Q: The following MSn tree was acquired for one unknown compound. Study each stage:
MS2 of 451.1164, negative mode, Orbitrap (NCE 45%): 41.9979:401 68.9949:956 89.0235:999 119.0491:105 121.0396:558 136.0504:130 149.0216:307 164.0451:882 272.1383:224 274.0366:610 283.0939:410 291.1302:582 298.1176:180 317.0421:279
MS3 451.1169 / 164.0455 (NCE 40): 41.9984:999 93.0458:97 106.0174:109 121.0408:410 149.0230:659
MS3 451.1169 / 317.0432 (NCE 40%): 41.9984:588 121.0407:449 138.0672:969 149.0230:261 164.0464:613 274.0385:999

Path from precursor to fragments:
C23H20ClN4O4-, minus C16H14ClNO2 gives C7H6N3O2-
C23H20ClN4O4-, minus C9H10O gives C14H10ClN4O3-
ADDUCT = [M-H]-
FORMULA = C23H21ClN4O4
SMILES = COc1ccccc1CCNC(=O)c1cn(C)c2c(=O)n(-c3ccc(Cl)cc3)c(=O)[nH]c12
